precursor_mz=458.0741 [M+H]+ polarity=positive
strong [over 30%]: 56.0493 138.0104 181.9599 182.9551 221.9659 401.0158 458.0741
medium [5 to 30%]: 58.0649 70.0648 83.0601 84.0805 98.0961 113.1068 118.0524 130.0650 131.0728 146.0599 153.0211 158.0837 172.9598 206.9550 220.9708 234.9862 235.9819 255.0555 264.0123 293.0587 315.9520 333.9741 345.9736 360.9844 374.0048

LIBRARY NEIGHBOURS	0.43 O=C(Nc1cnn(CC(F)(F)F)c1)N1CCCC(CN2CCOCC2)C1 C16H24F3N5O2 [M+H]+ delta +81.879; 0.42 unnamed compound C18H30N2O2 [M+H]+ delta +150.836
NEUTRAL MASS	457.0669
FORMULA	C21H21BrClN5
GROUPS	secondary amine, benzene ring, piperazine, aryl chloride, aryl bromide
SMILES	CC1CN(c2nc(-c3ccc(Cl)cc3)nnc2-c2ccc(Br)cc2)CC(C)N1
INSTRUMENT	Orbitrap ID-X
COLLISION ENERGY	NCE 20/45/60 merged
